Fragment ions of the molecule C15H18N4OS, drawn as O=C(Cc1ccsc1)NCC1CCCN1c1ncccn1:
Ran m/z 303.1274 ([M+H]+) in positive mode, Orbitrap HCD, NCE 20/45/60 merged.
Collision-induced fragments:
[(303.127,100%) [C15H19N4OS+]; (108.055,61%) [C5H6N3+]; (162.103,47%) [C9H12N3+]; (151.086,16%); (97.010,11%) [C5H5S+]; (134.071,11%) [C7H8N3+]; (179.129,4%) [C9H15N4+]; (84.080,4%) [C5H10N+]]
